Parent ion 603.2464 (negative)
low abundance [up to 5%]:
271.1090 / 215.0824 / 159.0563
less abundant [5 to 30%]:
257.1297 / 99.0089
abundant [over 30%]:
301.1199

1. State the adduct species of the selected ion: [2M-H]-
2. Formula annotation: C16H18N2O4
3. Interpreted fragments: 301.1199 C16H17N2O4-, 257.1297 C15H17N2O2-, 99.0089 C4H3O3-
4. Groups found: carboxylic acid; lactam; benzene ring
5. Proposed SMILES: O=C(O)C1CC(=O)N(c2cccc(N3CCCCC3=O)c2)C1
6. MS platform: Bruker timsTOF Pro 2
7. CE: stepped 20/40/60 eV
8. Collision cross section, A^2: 232.4
